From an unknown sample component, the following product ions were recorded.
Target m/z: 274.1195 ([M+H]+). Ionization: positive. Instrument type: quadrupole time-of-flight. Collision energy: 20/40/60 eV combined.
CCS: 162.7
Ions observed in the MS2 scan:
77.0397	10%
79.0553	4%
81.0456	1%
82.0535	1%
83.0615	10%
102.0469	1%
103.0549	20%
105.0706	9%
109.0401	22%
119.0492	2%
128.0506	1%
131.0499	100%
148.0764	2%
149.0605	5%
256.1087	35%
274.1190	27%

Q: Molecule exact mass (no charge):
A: 273.1113
Q: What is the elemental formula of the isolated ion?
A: C14H16N3O3+
Q: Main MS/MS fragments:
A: 256.1087 C14H14N3O2+, 131.0499 C9H7O+, 109.0401 C5H5N2O+
Q: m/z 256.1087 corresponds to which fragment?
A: C14H14N3O2+
Q: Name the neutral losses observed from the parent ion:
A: H2O (water) to 256.1087
Q: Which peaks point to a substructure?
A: 77.0397 = phenyl
Q: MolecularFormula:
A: C14H15N3O3
Q: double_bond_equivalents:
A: 9
Q: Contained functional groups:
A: carboxylic acid, amide, benzene ring, pyrazole
Q: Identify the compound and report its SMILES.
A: Cn1nccc1C(=O)NCCc1ccc(C(=O)O)cc1
